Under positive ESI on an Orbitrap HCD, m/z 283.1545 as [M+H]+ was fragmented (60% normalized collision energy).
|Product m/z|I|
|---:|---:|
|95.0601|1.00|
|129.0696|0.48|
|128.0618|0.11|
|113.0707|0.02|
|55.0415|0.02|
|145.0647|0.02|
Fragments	129.0696 C10H9+; 128.0618 C10H8+; 95.0601 C5H7N2+
Formula	C16H18N4O
Rdbe	10
Groups	urea, benzene ring, pyrrolidine, pyrazole
Smiles	Cn1ccc(CNC(=O)N2C3CCC2c2ccccc23)n1
